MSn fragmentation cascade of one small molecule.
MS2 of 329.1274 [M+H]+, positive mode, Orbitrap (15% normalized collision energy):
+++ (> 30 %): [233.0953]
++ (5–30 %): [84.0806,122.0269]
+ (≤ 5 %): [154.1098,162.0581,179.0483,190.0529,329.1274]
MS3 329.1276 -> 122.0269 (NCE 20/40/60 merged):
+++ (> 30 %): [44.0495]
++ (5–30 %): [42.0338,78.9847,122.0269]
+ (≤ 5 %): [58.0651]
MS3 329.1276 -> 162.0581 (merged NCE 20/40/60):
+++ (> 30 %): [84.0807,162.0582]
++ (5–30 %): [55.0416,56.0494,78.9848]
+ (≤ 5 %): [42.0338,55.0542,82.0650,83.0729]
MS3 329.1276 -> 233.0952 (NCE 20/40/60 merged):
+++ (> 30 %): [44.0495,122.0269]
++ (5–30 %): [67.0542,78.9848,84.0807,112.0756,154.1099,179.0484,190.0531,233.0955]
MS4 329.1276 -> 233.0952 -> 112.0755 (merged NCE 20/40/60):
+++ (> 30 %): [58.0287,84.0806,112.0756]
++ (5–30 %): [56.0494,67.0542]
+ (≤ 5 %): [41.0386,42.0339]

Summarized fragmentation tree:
C13H21N4O4S+ -(C10H13N3O2)-> C3H8NO2S+
C13H21N4O4S+ -(C4H4N2O)-> C9H17N2O3S+ -(C3H7NO2S)-> C6H10NO+
Formula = C13H20N4O4S
Smiles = C1(Oc2cccnn2)CCCN(C(=O)CN(C)S(C)(=O)=O)C1
